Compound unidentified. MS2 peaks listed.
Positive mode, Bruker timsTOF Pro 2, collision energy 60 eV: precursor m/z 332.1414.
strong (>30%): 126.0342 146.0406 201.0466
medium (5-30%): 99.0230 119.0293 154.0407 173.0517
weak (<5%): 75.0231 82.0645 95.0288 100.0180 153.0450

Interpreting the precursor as [M+H]+ gives M = 332.1414 - 1.0073, i.e. 331.1341 Da.
55 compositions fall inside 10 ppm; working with C17H18FN3O3 (+2.7 ppm; RDBE 10).
Consistent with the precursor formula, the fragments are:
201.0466 C11H6FN2O+, loss of C6H13NO2
173.0517 C10H6FN2+, loss of C7H13NO3
146.0406 C9H5FN+, loss of C8H14N2O3
95.0288 C6H4F+, loss of C11H15N3O3
The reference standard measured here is [(2S,4R)-1-[2-fluoro-4-(pyrimidin-5-yl)benzoyl]-4-methoxypyrrolidin-2-yl]methanol, C17H18FN3O3, COC1CC(CO)N(C(=O)c2ccc(-c3cncnc3)cc2F)C1.
